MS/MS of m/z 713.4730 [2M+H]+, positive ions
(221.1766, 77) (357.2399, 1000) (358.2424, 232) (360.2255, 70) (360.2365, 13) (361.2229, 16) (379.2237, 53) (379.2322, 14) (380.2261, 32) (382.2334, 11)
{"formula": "C19H28N6O", "precursor_ion": "C38H57N12O2+", "fragments": "357.2399 C19H29N6O+; 221.1766 C12H21N4+", "smiles": "Cc1c(CC(=O)N2CC(c3nc(C(C)C)n[nH]3)C(C3CC3)C2)cnn1C", "instrument": "Bruker timsTOF Pro 2", "collision_energy": "40 eV", "ccs": "268.7"}
